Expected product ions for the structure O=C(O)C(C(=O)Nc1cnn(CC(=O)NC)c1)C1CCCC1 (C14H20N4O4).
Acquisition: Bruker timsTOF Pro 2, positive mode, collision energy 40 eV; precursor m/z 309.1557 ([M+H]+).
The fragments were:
**dominant [30-100%]** 164.046
**intermediate [5-30%]** 96.056 / 122.036 / 126.068 / 153.078 / 192.041 / 204.115
**minor [0-5%]** 79.055 / 81.071 / 87.009 / 93.070 / 109.064 / 124.051 / 125.083 / 146.036 / 155.094 / 165.079 / 181.071 / 188.120 / 223.084
